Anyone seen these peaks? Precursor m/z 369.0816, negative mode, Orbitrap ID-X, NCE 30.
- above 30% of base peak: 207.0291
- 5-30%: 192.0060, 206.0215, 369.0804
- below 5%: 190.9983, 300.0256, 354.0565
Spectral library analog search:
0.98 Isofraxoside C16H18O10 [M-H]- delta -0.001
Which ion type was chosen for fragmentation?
[M-H]-
Formulas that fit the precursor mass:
C12H18Cl2F2N6O (+0.4 ppm), C13H24ClN2O4PS (+1.6 ppm), C13H18N6O3S2 (+1.9 ppm), C16H18O10 (-3.0 ppm), C14H11FN10S (+4.3 ppm); 78 CHNOPSFCl formulas within 5 ppm
Which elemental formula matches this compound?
C16H18O10
What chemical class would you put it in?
Coumarins and derivatives / Coumarin glycosides
Classification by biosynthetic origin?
Shikimates and Phenylpropanoids; Coumarins; Simple coumarins
Which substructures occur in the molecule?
phenol; alcohol; methoxy; glycoside; benzene ring
Substance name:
Fraxin
Deduced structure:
COc1cc2ccc(=O)oc2c(OC2OC(CO)C(O)C(O)C2O)c1O
